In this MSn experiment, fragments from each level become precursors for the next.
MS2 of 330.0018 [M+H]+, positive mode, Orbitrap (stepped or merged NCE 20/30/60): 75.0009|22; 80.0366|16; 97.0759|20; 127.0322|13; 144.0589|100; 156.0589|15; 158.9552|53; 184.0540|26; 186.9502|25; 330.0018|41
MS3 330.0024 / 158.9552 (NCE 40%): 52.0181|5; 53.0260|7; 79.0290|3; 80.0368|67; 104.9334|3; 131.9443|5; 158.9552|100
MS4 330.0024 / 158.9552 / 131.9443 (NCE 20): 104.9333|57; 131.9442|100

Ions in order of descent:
C10H13BrN5OS+, minus C6H9N3OS gives C4H4BrN2+, minus CHN gives C3H3BrN+
Question: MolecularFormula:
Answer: C10H12BrN5OS
Question: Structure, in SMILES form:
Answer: c1(C(C)C)nnc(NC(=O)Cn2cc(Br)cn2)s1
